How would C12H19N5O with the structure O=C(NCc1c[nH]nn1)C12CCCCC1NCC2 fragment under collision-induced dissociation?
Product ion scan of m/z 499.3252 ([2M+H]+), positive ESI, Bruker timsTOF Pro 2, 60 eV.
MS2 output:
- large, above 30% of base peak: 124.1127 [C8H14N+]
- medium, 5-30%: 145.0760, 151.1243 [C9H15N2+], 250.1663 [C12H20N5O+]
